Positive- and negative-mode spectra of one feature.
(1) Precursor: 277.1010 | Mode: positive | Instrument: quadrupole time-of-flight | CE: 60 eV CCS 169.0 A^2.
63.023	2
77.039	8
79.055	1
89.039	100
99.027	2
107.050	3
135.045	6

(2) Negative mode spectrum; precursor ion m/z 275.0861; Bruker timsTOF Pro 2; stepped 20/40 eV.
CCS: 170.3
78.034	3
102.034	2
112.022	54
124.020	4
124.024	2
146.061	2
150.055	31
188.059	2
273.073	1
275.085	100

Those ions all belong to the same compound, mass 276.0937 from 277.1010 as [M+H]+; 276.0934 from 275.0861 as [M-H]-.
Formula: C14H16N2O2S
Fragments: from the [M-H]- precursor, 150.055 C8H8NO2-; 112.022 C5H6NS-
Smiles: CCc1cnc(CNC(=O)c2cccc(CO)c2)s1
